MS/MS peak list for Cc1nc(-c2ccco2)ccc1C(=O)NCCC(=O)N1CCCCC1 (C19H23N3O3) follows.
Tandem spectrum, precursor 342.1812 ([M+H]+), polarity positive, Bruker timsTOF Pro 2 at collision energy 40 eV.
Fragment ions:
ion at 103.055, 49 / ion at 130.066, 83 = C9H8N+ / ion at 131.050, 23 / ion at 140.050, 27 = C10H6N+ / ion at 140.108, 27 = C8H14NO+
ion at 158.061, 291 = C10H8NO+ / ion at 186.056, 1000 = C11H8NO2+ / ion at 215.082, 99 = C12H11N2O2+
Collision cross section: 191.3
